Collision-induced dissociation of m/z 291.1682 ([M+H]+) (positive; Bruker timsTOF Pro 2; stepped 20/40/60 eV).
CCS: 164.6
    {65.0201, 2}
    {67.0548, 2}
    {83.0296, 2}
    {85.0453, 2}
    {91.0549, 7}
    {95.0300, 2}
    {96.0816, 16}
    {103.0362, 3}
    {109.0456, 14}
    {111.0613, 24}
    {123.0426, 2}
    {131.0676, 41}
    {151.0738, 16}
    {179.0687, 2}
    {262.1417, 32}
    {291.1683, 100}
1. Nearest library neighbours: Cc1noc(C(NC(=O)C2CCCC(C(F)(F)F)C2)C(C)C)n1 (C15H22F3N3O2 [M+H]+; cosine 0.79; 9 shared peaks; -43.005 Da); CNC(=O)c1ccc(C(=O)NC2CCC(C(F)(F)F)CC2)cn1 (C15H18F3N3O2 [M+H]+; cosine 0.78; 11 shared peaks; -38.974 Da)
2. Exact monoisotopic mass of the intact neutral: 290.1606
3. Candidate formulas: C14H21F3N2O (+1.1 ppm), C17H20F2N2 (+5.1 ppm), C11H22N4O5 (+6.6 ppm), C9H22N8OS (-9.7 ppm); 15 CHNOPSFCl formulas within 10 ppm
4. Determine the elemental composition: C14H21F3N2O
5. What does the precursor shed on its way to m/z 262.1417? CH3N
6. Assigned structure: NC1CC12CC(NC(=O)C1(C(F)(F)F)CCCCC1)C2
7. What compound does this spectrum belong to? N-{1-aminospiro[2.3]hexan-5-yl}-1-(trifluoromethyl)cyclohexane-1-carboxamide
